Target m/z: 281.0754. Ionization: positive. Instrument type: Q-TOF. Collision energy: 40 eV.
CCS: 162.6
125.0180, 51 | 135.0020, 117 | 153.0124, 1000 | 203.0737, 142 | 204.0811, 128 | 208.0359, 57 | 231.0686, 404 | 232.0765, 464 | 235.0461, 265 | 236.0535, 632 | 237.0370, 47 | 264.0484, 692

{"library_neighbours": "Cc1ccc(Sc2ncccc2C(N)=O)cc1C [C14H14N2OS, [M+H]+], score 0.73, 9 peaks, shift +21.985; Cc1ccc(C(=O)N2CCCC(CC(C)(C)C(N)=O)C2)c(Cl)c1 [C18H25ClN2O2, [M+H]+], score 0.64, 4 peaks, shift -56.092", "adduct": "[M+H]+", "candidate_formulas": "C16H12N2OS (+3.9 ppm), C8H13F5N2OS (+4.5 ppm), C5H12ClF3N6O2 (+6.7 ppm), C9H9FN8S (+9.4 ppm); 43 CHNOPSFCl formulas within 10 ppm", "formula": "C16H12N2OS", "fragments": "264.0484 C16H10NOS+; 236.0535 C15H10NS+; 235.0461 C15H9NS+; 153.0124 C6H5N2OS+; 135.0020 C6H3N2S+; 125.0180 C5H5N2S+", "smiles": "NC(=O)c1cccnc1Sc1ccc2ccccc2c1"}
